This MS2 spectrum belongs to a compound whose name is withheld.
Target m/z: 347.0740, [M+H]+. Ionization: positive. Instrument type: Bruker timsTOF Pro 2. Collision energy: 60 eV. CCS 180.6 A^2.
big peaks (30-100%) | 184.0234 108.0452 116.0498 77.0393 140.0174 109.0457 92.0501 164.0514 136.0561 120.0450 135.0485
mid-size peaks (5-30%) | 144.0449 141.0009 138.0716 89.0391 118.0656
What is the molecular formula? C11H12F2N6O3S
Moieties: amide; aniline nitrogen; sulfonamide; benzene ring
Compound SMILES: Cn1nnc(NS(=O)(=O)c2ccc(NC(=O)C(C)(F)F)cc2)n1
